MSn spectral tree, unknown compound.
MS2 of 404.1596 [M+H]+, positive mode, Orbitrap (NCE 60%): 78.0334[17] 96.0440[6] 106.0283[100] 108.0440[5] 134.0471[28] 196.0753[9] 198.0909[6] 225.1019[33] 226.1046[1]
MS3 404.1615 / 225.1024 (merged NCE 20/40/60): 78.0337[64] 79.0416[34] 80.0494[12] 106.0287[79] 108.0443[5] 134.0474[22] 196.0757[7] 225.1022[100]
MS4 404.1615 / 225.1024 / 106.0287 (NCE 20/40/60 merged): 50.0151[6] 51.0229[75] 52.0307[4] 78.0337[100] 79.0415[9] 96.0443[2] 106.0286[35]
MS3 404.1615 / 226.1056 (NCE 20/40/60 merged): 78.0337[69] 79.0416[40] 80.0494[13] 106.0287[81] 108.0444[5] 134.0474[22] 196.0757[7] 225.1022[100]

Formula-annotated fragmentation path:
C23H22N3O4+, minus C9H9NO3 gives C14H13N2O+, minus C8H9N gives C6H4NO+
FORMULA	C23H21N3O4
SMILES	O=C(NC(Cc1ccccc1)C(=O)Nc1ccc2c(c1)OCCO2)c1cccnc1
